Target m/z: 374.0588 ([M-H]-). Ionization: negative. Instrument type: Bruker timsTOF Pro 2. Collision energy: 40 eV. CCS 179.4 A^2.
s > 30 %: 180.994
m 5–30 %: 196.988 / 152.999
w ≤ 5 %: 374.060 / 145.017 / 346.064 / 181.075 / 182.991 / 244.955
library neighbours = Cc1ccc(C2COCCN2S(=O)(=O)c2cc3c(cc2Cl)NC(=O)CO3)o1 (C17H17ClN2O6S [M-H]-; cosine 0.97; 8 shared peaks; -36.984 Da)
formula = C14H18ClN3O5S
groups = amide, lactam, sulfonamide, benzene ring, aryl chloride
smiles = CCNC(=O)CN(CC)S(=O)(=O)c1cc2c(cc1Cl)NC(=O)CO2
